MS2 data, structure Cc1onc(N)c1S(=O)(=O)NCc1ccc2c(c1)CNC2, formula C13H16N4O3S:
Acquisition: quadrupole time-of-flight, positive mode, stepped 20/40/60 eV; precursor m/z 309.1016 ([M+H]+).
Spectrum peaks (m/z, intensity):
strong (>30%): 117.0578 [C8H7N+] 132.0811 [C9H10N+]
medium (5-30%): 105.0698 [C8H9+] 130.0652 [C9H8N+] 131.0732 [C9H9N+] 309.1016 [C13H17N4O3S+]
Collision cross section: 160.8
